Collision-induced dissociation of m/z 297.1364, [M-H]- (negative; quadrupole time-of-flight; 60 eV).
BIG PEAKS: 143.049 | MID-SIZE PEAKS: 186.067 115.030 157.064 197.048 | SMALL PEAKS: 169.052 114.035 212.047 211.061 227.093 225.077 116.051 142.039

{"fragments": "212.047 C11H6N3O2-; 211.061 C11H7N4O-; 197.048 C10H5N4O-; 186.067 C10H8N3O-; 169.052 C9H5N4-; 143.049 C10H7O-; 114.035 C8H4N-", "formula": "C16H18N4O2", "rdbe": "10", "smiles": "c1ccc(-c2ncn[nH]2)cc1C(=O)N1CCOC2(CCC2)C1"}
